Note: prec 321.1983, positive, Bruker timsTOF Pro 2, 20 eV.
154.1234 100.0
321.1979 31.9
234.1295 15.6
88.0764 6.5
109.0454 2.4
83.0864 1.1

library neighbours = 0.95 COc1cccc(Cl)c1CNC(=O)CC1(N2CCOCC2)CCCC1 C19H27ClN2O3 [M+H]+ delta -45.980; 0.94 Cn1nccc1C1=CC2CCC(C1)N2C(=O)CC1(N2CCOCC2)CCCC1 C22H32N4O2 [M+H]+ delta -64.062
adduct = [M+H]+
candidate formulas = C15H26F2N2O3 (-0.4 ppm), C17H30ClFO2 (-2.5 ppm), C18H25FN2O2 (+3.2 ppm); 21 CHNOPSFCl formulas within 10 ppm
formula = C18H25FN2O2
neutral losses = C4H9NO (morpholine) to 234.1295
groups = amide, tertiary amine, benzene ring, morpholine, aryl fluoride
smiles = O=C(CC1(N2CCOCC2)CCCC1)NCc1ccc(F)cc1
